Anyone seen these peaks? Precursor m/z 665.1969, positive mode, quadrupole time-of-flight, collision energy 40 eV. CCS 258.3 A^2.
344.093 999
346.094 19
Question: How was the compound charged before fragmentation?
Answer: [2M+Na]+
Question: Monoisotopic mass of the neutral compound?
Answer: 321.1035
Question: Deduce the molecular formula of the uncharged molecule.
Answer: C16H19NO4S
Question: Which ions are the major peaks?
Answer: 344.093 C16H19NNaO4S+
